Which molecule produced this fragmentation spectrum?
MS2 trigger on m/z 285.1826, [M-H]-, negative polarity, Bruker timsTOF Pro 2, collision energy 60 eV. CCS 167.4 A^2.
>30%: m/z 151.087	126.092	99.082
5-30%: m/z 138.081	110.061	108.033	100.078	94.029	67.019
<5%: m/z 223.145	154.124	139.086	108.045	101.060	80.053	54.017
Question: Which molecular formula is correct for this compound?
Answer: C14H26N2O4
Question: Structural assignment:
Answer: CC(O)C(CO)NC(=O)C1CCCN1C(=O)C(C)(C)C
